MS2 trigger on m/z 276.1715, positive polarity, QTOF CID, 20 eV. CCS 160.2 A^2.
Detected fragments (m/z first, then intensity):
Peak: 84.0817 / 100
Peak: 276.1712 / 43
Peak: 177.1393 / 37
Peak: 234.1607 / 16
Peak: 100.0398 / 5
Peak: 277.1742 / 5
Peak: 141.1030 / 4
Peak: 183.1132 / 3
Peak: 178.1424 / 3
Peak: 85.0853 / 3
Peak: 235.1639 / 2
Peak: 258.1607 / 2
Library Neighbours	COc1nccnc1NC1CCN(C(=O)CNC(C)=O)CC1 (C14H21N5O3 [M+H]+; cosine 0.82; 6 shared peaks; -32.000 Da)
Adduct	[M+H]+
Candidate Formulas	C12H22FN3O3 (-1.1 ppm), C15H21N3O2 (+3.1 ppm), C10H22ClN7 (+6.2 ppm), C10H21F4N3O (+7.8 ppm), C8H18FN9O (+8.7 ppm); 9 CHNOPSFCl formulas within 10 ppm
Formula	C15H21N3O2
Fragments	234.1607 C13H20N3O+, 183.1132 C9H15N2O2+, 177.1393 C11H17N2+, 141.1030 C7H13N2O+, 100.0398 C4H6NO2+, 84.0817 C5H10N+
Neutral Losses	C2H2O (ketene) to 234.1607
Groups	amide; aniline nitrogen; benzene ring; piperidine
Smiles	C1CCC(Nc2ccccc2)CN1C(=O)CNC(C)=O
